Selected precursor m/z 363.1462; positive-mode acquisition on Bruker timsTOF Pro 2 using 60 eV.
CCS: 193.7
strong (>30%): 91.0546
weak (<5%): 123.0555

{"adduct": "[M+H]+", "candidate_formulas": "C20H18N4O3 (+2.9 ppm), C13H26F3N2O2PS (-4.3 ppm), C15H19ClN8O (+5.2 ppm), C17H20ClFN6 (-9.0 ppm); 96 CHNOPSFCl formulas within 10 ppm", "formula": "C20H18N4O3", "fragments": "91.0546 C7H7+", "groups": "amide; benzene ring; pyrazole", "smiles": "CCc1c(C(=O)Nc2ccc3oc(=O)[nH]c3c2)cnn1Cc1ccccc1"}
